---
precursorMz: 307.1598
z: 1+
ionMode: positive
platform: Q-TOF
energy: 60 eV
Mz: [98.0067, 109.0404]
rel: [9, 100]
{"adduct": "[M+H]+", "formula": "C15H22N4OS", "fragments": "109.0404 C5H5N2O+, 98.0067 C4H4NS+", "smiles": "CCC(CC)n1nc(C(=O)N(C)Cc2cscn2)cc1C"}
